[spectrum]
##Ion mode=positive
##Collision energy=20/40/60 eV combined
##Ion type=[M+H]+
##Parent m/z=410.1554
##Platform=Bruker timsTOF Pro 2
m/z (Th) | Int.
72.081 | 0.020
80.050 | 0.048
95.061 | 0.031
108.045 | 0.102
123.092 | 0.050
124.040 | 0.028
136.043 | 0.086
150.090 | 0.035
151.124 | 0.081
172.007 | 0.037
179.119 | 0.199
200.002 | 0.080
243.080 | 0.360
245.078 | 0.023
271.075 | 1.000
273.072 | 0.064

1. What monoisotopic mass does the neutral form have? 409.1472
2. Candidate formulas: C19H22ClF2N5O (+0.1 ppm), C19H24FN3O4S (+2.4 ppm), C19H19N7O4 (-4.2 ppm); 146 CHNOPSFCl formulas within 10 ppm
3. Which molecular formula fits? C19H24FN3O4S
4. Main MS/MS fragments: 271.075 C11H15N2O4S+, 243.080 C10H15N2O3S+, 200.002 C7H6NO4S+, 136.043 C4H10NO2S+, 80.050 C5H6N+
5. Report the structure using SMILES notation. CCN(CC)S(=O)(=O)c1ccc(=O)n(CC(=O)NCCc2ccc(F)cc2)c1
